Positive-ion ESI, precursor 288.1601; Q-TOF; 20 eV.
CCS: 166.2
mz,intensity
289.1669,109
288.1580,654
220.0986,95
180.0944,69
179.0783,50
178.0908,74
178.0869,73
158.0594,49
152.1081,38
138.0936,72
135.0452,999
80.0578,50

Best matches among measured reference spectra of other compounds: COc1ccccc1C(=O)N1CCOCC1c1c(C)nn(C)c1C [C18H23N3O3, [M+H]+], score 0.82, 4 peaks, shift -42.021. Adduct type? [M+H-H2O]+. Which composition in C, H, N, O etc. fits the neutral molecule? C17H23NO4. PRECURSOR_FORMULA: C17H22NO3+. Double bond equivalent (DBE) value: 7. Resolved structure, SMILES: COc1cccc(C(=O)N2CCOCC2C2CCCC2O)c1. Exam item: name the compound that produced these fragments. 2-[4-(3-methoxybenzoyl)morpholin-3-yl]cyclopentan-1-ol.
